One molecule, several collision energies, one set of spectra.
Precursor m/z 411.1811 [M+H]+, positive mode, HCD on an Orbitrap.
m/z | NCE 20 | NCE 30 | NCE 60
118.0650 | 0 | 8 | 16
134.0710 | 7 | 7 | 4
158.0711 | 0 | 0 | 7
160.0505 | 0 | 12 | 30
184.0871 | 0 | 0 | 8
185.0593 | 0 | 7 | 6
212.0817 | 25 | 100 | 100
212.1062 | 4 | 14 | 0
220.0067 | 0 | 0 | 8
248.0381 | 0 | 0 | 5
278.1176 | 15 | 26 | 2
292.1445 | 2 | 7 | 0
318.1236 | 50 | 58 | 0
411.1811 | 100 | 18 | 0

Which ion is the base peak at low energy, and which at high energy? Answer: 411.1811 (C25H23N4O2+) and 212.0817 (C12H10N3O+), respectively.
Formula: C25H22N4O2
Smiles: COc1ccccc1C1C(C(=O)Nc2ccccc2)=C(C)Nc2nc3ccccc3n21
Name: 4-(2-methoxyphenyl)-2-methyl-N-phenyl-1,4-dihydropyrimido[1,2-a]benzimidazole-3-carboxamide
